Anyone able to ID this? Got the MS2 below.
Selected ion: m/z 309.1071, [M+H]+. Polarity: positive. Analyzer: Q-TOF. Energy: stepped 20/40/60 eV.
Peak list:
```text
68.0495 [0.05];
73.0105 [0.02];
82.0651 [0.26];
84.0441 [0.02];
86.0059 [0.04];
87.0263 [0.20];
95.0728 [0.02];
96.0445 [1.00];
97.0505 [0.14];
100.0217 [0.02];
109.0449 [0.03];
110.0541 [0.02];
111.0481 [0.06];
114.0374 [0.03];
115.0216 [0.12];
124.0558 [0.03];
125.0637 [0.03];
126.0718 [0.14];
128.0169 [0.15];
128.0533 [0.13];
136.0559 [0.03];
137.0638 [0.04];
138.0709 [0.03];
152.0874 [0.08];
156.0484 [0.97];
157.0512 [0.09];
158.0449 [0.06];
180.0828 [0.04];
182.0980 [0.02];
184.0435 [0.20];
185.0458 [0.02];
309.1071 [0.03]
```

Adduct [M+H]+ -> M = 309.1071 - 1.0073 = 308.0998 Da
Formula: C15H17FN2O2S, +1.1 ppm, RDBE 8 (one of 53 candidates at 10 ppm).
With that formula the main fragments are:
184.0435 C8H10NO2S+, loss of C7H8FN
152.0874 C9H11FN+, loss of C6H7NO2S
128.0533 C6H10NS+, loss of C9H8FNO2
128.0169 C5H6NOS+, loss of C10H12FNO
126.0718 C7H9FN+, loss of C8H9NO2S
96.0445 C5H6NO+, loss of C10H12FNOS
87.0263 C4H7S+, loss of C11H11FN2O2
Each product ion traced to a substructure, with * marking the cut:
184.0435 *C(=O)C(C)SCc1cc(C)no1
128.0169 *SCc1cc(C)no1
126.0718 *Nc1ccc(C)c(F)c1
96.0445 *Cc1cc(C)no1
The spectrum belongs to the C15H17FN2O2S compound Cc1cc(CSC(C)C(=O)Nc2ccc(C)c(F)c2)on1.
